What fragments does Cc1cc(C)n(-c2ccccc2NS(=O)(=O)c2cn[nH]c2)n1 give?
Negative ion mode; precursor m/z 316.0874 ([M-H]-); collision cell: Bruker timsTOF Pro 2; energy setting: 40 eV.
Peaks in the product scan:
66.023:10[C3H2N2-] 67.031:41[C3H3N2-] 82.018:26 116.050:2 117.045:2 129.984:100 141.045:8 143.061:3 182.072:10 184.087:8
CCS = 169.9
